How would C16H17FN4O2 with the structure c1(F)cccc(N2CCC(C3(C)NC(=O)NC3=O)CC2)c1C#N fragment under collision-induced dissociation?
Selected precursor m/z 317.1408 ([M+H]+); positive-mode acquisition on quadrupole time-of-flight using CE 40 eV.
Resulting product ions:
strong (>30%): 186.072 [C12H9FN+] 203.098 [C12H12FN2+]
medium (5-30%): 174.071 [C11H9FN+] 229.114 [C14H14FN2+] 149.051 [C8H6FN2+] 124.056 [C7H7FN+] 201.083 [C12H10FN2+] 185.064 [C12H8FN+] 188.084 110.097 [C7H12N+] 200.076 [C12H9FN2+] 213.089
weak (<5%): 175.071 163.067 [C9H8FN2+] 212.087 [C14H11FN+] 214.091 [C13H11FN2+]
